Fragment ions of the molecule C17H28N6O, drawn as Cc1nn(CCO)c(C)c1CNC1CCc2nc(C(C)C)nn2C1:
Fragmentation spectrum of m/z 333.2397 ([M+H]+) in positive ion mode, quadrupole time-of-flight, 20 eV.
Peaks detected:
DOMINANT: m/z 153.1028 [C8H13N2O+],333.2399 [C17H29N6O+]
INTERMEDIATE: m/z 141.1025 [C7H13N2O+],193.1451 [C10H17N4+]
CCS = 173.6
